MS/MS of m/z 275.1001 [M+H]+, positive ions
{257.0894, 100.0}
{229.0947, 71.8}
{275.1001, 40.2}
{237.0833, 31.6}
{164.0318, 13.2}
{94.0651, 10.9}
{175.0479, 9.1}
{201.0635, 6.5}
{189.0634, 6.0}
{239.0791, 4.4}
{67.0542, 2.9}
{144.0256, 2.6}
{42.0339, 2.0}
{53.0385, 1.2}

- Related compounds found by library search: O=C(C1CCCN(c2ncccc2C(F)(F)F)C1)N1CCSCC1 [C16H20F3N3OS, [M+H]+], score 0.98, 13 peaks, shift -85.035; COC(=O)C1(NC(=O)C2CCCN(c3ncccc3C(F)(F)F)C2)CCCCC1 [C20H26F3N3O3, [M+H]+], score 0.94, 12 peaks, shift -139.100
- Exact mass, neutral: 274.0929
- What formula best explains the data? C12H13F3N2O2
- Give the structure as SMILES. O=C(O)C1CCCN(c2ncccc2C(F)(F)F)C1
- Instrument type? Orbitrap ID-X
- Which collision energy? NCE 30%
